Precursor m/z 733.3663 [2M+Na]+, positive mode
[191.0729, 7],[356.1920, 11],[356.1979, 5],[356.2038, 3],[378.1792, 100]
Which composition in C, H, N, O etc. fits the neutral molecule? C20H25N3O3. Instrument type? Bruker timsTOF Pro 2. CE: 60 eV. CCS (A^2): 265.5.
